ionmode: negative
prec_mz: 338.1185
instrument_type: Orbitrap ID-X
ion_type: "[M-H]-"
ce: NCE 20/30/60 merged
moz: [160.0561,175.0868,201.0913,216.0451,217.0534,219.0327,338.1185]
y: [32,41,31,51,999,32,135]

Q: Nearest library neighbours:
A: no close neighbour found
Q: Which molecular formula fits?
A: C20H18FNO3
Q: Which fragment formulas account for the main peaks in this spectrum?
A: 201.0913 C13H13O2-; 160.0561 C10H7FN-
Q: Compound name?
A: 5-[(3,4-dimethylphenoxy)methyl]-N-(4-fluorophenyl)furan-2-carboxamide
Q: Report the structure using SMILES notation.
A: Cc1ccc(OCc2ccc(C(=O)Nc3ccc(F)cc3)o2)cc1C
